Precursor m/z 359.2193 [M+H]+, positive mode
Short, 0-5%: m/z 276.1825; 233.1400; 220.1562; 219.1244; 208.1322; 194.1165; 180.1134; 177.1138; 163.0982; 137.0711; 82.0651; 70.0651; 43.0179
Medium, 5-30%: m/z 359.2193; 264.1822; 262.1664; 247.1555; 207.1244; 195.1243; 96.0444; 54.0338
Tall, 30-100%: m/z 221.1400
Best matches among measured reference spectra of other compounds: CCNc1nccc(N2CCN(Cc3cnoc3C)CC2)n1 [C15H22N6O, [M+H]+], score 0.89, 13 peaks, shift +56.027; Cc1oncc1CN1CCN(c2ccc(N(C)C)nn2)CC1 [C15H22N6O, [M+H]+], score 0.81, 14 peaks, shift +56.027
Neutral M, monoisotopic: 358.2117
Candidate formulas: C18H26N6O2 (+0.8 ppm), C12H32Cl2N8 (-1.9 ppm), C17H30N2O6 (+4.6 ppm); 18 CHNOPSFCl formulas within 5 ppm
Based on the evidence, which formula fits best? C18H26N6O2
Assign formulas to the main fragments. 264.1822 C13H22N5O+, 221.1400 C11H17N4O+, 195.1243 C9H15N4O+
What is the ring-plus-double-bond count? 9
Structure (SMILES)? C1CN(Cc2cnoc2C)CCN1c1cc(N2CCOCC2)nc(C)n1
Which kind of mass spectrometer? Orbitrap ID-X
Collision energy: NCE 45
